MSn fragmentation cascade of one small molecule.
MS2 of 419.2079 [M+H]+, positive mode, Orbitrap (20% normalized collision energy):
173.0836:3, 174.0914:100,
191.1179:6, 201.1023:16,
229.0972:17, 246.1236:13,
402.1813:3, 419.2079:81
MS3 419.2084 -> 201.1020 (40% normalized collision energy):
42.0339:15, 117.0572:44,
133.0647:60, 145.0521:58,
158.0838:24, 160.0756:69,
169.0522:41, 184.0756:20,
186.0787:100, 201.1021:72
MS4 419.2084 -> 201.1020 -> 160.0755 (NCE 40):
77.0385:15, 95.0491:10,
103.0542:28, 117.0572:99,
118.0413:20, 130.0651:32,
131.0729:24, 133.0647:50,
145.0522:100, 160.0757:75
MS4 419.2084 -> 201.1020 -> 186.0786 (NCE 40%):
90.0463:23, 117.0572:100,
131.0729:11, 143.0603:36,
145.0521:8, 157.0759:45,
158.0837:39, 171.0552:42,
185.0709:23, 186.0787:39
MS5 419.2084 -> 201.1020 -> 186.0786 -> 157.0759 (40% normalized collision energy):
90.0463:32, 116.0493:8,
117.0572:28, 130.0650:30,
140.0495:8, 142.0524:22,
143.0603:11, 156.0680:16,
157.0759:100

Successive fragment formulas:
C24H27N4O3+ -(C12H14N2O2)-> C12H13N2O+ -(C2H3N)-> C10H10NO+
C24H27N4O3+ -(C12H14N2O2)-> C12H13N2O+ -(CH3)-> C11H10N2O+ -(CHO)-> C10H9N2+
1. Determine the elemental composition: C24H26N4O3
2. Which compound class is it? Azoles / Pyrazoles
3. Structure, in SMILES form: COc1ccc(-c2n[nH]c(C)c2CC(=O)NCCc2c[nH]c3ccc(OC)cc23)cc1
